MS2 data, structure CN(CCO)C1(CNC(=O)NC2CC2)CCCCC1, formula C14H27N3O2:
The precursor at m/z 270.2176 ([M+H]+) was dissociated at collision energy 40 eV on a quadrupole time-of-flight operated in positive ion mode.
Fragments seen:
76.0771: 13 C3H10NO+;
93.0719: 7;
95.0863: 100 C7H11+;
101.0727: 2 C4H9N2O+;
112.1128: 51 C7H14N+
Ion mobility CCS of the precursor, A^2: 162.9
